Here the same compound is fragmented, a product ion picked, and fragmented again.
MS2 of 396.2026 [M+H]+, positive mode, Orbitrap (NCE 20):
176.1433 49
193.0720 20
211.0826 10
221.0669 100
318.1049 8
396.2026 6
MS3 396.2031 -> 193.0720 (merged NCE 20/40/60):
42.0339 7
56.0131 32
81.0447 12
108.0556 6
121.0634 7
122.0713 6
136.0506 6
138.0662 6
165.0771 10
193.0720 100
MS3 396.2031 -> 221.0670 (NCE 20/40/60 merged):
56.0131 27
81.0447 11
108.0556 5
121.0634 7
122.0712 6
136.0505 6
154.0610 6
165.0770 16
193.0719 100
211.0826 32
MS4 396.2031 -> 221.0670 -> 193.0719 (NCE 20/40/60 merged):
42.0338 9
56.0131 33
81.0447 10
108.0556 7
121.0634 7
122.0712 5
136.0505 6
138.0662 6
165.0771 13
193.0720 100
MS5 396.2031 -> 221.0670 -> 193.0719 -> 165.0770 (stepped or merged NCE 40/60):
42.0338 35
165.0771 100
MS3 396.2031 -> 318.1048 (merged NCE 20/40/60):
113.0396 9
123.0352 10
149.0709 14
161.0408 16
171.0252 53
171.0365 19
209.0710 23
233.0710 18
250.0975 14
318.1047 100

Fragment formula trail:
C21H26N5O3+ -(C13H17NO)-> C8H9N4O2+
C21H26N5O3+ -(C12H17N)-> C9H9N4O3+ -(CO)-> C8H9N4O2+ -(CO)-> C7H9N4O+
Q: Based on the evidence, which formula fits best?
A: C21H25N5O3
Q: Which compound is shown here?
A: 1-[2-(2-benzylpiperidin-1-yl)-2-oxoethyl]-3,7-dimethyl-2,3,6,7-tetrahydro-1H-purine-2,6-dione
Q: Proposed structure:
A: c1(=O)n(CC(=O)N2CCCCC2Cc2ccccc2)c(=O)c2c(ncn2C)n1C
